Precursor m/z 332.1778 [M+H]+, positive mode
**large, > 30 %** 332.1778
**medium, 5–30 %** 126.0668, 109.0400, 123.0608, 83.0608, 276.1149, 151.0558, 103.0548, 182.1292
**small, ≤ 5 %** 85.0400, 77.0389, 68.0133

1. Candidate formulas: C10H24ClF2N7O (+1.9 ppm), C8H23F2N9OS (-2.7 ppm), C18H22FN3O2 (+2.8 ppm), C8H20F3N9O2 (+4.0 ppm); 37 CHNOPSFCl formulas within 10 ppm
2. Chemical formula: C18H22FN3O2
3. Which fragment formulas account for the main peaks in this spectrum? 276.1149 C14H15FN3O2+, 151.0558 C9H8FO+, 123.0608 C8H8F+, 109.0400 C5H5N2O+, 83.0608 C4H7N2+
4. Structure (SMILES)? Cc1c(C(=O)NC2c3cccc(F)c3OC2C)cnn1CC(C)C
5. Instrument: Bruker timsTOF Pro 2
6. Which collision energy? 20/40/60 eV combined
7. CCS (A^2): 186.8
